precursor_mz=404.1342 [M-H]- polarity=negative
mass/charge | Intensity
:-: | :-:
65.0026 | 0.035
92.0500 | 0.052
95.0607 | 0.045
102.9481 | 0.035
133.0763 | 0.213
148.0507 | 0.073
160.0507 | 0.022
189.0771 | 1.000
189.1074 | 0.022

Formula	C19H18F3N5O2
Precursor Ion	C19H17F3N5O2-
Rdbe	12
Smiles	Cc1cc(C)n(-c2ccc(=O)n(CCNC(=O)c3cccc(C(F)(F)F)c3)n2)n1
Instrument	Orbitrap ID-X
Collision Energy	NCE 60
